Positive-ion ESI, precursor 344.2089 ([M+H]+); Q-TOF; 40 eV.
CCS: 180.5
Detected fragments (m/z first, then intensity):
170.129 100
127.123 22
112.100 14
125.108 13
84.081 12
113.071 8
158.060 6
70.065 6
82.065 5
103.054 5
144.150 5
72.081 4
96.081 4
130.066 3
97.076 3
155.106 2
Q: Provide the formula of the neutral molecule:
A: C18H25N5O2
Q: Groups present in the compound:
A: tertiary amine; urea; benzene ring; piperazine
Q: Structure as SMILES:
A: C1(CNC(=O)NCc2coc(-c3ccccc3)n2)CN(C)CCN1C
Q: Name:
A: 1-[(1,4-dimethylpiperazin-2-yl)methyl]-3-[(2-phenyl-1,3-oxazol-4-yl)methyl]urea
